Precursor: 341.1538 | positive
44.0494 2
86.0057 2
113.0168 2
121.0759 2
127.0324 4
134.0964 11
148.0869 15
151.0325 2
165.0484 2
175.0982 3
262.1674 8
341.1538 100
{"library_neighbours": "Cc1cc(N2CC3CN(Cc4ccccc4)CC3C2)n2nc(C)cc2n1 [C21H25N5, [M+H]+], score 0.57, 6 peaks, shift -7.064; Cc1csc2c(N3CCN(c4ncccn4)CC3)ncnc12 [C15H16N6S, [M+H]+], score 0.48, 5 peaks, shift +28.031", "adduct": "[M+H]+", "formula": "C17H20N6S", "groups": "pyrrolidine; pyrazole; thiazole; pyrimidine", "name": "2-(5-{2,5-dimethylpyrazolo[1,5-a]pyrimidin-7-yl}-octahydropyrrolo[3,4-c]pyrrol-2-yl)-1,3-thiazole", "smiles": "Cc1cc(N2CC3CN(c4nccs4)CC3C2)n2nc(C)cc2n1", "instrument": "Orbitrap ID-X", "collision_energy": "merged NCE 20/60"}
